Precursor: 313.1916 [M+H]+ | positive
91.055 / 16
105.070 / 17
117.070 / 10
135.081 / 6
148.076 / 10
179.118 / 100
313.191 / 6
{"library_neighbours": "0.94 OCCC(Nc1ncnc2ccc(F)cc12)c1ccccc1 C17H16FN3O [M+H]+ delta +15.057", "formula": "C19H24N2O2", "smiles": "CNC(=O)c1ccc(CN(C)C(CCO)c2ccccc2)cc1", "instrument": "Bruker timsTOF Pro 2", "collision_energy": "20 eV", "ccs": "181.2"}
